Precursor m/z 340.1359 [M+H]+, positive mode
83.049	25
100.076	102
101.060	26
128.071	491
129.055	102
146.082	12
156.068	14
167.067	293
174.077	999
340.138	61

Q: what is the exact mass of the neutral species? 339.1282. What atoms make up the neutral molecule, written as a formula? C17H19F2NO4. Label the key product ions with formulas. 174.077 C7H12NO4+; 167.067 C10H9F2+; 128.071 C6H10NO2+. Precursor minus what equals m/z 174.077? C10H8F2. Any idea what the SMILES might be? CC1CC(C(=O)NC2(c3ccc(F)cc3F)CCC2)OC1C(=O)O. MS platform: Bruker timsTOF Pro 2. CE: 20 eV. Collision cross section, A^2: 174.6.
